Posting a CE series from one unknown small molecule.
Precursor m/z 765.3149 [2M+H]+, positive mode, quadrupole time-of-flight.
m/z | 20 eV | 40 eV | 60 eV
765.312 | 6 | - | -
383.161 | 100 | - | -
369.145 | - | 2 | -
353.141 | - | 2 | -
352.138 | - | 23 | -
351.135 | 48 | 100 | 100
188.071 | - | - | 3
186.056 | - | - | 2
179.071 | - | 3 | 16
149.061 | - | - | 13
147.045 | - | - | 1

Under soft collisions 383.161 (C21H23N2O5+) leads; under hard collisions 351.135 (C20H19N2O4+) leads.
Q: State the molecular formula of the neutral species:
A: C21H22N2O5
Q: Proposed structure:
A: C(=O)(NCc1ccc(OC)c(C(=O)OC)c1)c1cccc(N2CCCC2=O)c1
